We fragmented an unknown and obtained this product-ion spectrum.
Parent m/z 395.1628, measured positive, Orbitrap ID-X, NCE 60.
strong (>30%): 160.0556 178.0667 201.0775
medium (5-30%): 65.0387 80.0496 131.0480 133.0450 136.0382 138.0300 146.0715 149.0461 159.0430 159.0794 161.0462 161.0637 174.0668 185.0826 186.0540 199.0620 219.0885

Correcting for [M+H]+, the parent compound comes out at 395.1628 - 1.0073 = 394.1555 Da.
69 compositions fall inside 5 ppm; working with C20H19FN6O2 (+0.4 ppm; RDBE 14).
Diagnostic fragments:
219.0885 C10H11N4O2+, loss of C10H9FN2
201.0775 C10H9N4O+, loss of C10H11FN2O
161.0637 C10H8FN+, loss of C10H12N5O2
160.0556 C10H7FN+, loss of C10H13N5O2
138.0300 C5H4N3O2+, loss of C15H16FN3
136.0382 C5H4N4O+, loss of C15H16FN2O
80.0496 C5H6N+, loss of C15H14FN5O2
Structure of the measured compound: Nanatinostat, C20H19FN6O2, n1cc(C(=O)NO)cnc1N1CC2C(C1)C2NCc1ccc2cc(F)ccc2n1.
Why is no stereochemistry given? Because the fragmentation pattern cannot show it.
